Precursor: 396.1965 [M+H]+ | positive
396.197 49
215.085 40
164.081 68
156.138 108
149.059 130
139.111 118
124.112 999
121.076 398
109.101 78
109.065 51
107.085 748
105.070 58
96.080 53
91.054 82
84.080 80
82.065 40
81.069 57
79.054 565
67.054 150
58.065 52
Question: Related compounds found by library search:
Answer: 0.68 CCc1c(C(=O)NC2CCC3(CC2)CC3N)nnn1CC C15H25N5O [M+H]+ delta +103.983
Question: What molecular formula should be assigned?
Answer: C19H29N3O4S
Question: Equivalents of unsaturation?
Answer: 7
Question: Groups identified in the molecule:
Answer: methoxy; aniline nitrogen; sulfonamide; urea; benzene ring
Question: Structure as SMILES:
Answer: CCS(=O)(=O)Nc1ccc(NC(=O)NC2C(C)C(OC)C23CCC3)cc1C
Question: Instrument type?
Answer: Orbitrap ID-X
Question: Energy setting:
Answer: NCE 30
